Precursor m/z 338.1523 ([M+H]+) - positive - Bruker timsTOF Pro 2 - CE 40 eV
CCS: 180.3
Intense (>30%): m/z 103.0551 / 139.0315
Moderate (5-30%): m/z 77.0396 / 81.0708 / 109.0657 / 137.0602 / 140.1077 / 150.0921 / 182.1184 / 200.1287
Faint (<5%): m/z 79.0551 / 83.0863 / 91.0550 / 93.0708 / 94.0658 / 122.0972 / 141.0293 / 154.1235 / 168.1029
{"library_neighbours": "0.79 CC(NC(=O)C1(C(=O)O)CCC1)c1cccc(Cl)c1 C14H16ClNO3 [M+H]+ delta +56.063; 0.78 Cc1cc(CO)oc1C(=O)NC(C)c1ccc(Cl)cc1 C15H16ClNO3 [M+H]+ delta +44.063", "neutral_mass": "337.1445", "candidate_formulas": "C18H24ClNO3 (+1.6 ppm), C16H23N3O3S (-2.9 ppm), C11H21ClFN7O2 (+6.2 ppm); 48 CHNOPSFCl formulas within 10 ppm", "formula": "C18H24ClNO3", "precursor_ion": "C18H25ClNO3+", "fragments": "182.1184 C10H16NO2+, 139.0315 C8H8Cl+, 103.0551 C8H7+", "groups": "ester, amide, methoxy, benzene ring, aryl chloride", "smiles": "COC(=O)C1CCC(C(=O)N(C)C(C)c2ccccc2Cl)CC1"}
